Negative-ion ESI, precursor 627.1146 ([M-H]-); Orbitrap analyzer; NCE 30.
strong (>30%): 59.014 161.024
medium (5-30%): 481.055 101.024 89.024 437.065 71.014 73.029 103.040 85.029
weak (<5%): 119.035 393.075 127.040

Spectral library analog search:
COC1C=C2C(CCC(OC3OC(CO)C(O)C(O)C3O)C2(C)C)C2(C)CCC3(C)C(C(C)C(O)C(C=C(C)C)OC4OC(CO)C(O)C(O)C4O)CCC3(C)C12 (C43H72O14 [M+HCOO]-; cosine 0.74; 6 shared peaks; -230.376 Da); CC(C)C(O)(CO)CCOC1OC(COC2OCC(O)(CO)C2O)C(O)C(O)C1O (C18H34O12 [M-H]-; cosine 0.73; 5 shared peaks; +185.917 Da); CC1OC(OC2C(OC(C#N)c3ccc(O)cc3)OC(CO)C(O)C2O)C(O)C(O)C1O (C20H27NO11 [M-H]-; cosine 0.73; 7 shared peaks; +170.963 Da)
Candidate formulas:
C33H24O13 (+0.3 ppm), C24H25F4N8O2PS2 (+0.5 ppm), C29H28F4O7S2 (+1.0 ppm); 590 CHNOPSFCl formulas within 5 ppm
Which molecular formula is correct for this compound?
C33H24O13
For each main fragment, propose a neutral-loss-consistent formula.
481.055 C27H13O9-, 161.024 C9H5O3-, 59.014 C2H3O2-
What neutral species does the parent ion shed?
C6H10O4 (an anhydro-deoxyhexose) to 481.055
Key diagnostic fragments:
59.014 = acetate or sugar cross-ring ion
Class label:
Coumarin glycosides
Identify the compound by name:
Edgeworoside A
SMILES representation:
CC1OC(Oc2ccc3ccc(=O)oc3c2-c2c(O)ccc3cc(Oc4ccc5ccc(=O)oc5c4)c(=O)oc23)C(O)C(O)C1O
